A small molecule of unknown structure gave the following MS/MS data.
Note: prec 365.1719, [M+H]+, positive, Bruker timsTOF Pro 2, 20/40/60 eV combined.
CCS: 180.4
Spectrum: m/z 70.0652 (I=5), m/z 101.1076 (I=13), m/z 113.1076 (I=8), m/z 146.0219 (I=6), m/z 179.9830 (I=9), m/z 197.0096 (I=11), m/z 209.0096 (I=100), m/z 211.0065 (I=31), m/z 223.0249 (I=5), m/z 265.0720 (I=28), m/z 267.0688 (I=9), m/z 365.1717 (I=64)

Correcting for [M+H]+, the parent compound comes out at 365.1719 - 1.0073 = 364.1646 Da.
Of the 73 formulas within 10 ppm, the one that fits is C16H24ClF3N4 (+1.3 ppm, RDBE 5).
Explained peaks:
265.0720 C11H13ClF3N2+, loss of C5H12N2
223.0249 C8H7ClF3N2+, loss of C8H18N2
209.0096 C7H5ClF3N2+, loss of C9H20N2
197.0096 C6H5ClF3N2+, loss of C10H20N2
179.9830 C6H2ClF3N+, loss of C10H23N3
146.0219 C6H3F3N+, loss of C10H22ClN3
113.1076 C6H13N2+, loss of C10H12ClF3N2
101.1076 C5H13N2+, loss of C11H12ClF3N2
70.0652 C4H8N+, loss of C12H17ClF3N3
Output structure C(CNc1ncc(C(F)(F)F)cc1Cl)(C(C)C)N1CCN(C)CC1, formula C16H24ClF3N4.
